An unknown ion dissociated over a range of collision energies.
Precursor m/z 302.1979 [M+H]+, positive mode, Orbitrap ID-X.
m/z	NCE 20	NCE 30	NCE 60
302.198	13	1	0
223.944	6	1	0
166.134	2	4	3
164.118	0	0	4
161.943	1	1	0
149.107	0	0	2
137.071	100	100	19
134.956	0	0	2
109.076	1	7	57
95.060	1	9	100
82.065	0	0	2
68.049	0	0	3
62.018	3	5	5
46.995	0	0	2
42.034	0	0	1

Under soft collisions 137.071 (C7H9N2O+) leads; under hard collisions 95.060 (C5H7N2+) leads.
formula	C16H23N5O
smiles	Cc1cc(C2CCN(C(=O)CCc3ccn(C)n3)CC2)n[nH]1
